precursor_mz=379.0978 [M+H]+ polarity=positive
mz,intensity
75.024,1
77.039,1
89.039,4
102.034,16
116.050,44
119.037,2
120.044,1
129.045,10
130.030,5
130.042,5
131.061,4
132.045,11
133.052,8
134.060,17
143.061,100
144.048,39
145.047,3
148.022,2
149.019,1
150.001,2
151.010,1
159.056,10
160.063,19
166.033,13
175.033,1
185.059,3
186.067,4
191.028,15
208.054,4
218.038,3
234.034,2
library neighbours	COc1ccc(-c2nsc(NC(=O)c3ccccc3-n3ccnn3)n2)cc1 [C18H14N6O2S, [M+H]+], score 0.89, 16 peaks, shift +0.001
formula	C18H14N6O2S
groups	amide, methoxy, benzene ring
smiles	COc1cccc(-c2nsc(NC(=O)c3ccccc3-n3ccnn3)n2)c1
instrument	Bruker timsTOF Pro 2
collision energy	40 eV
ccs	257.8
